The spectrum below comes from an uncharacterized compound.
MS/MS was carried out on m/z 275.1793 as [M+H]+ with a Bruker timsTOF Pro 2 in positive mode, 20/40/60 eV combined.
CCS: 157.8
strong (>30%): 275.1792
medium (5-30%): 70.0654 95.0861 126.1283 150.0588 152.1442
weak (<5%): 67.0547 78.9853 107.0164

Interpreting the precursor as [M+H]+ gives M = 275.1793 - 1.0073, i.e. 274.1720 Da.
A 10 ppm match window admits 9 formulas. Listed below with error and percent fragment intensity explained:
C21H22 -0.5 ppm, 17%
C11H20F2N6 +1.0 ppm, 96%
C13H26N2O2S +1.9 ppm, 100%
C18H23FO -4.6 ppm, 17%
C15H27ClO2 +7.5 ppm, 17%
The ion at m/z 78.9853 discriminates the candidates: C13H26N2O2S gives CH3O2S+, while C11H20F2N6 offers no subformula.
Record: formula C13H26N2O2S; mass accuracy +1.9 ppm; RDBE 2; chosen by fragment support.
My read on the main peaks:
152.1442 C10H18N+, loss of C3H9NO2S
150.0588 C5H12NO2S+, loss of C8H15N
126.1283 C8H16N+, loss of C5H11NO2S
95.0861 C7H11+, loss of C6H16N2O2S
70.0654 C4H8N+, loss of C9H19NO2S
Each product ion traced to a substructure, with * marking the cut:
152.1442 *CCN(C)CC1(*)CCCCC1
150.0588 *CCN(*)CCS(C)(=O)=O
126.1283 *N(C)CC1(*)CCCCC1
95.0861 *CC1(*)CCCCC1
Name: 1-(2-methanesulfonylethyl)-4-methyl-1,4-diazaspiro[5.5]undecane; Formula: C13H26N2O2S; SMILES: CN1CCN(CCS(C)(=O)=O)C2(CCCCC2)C1
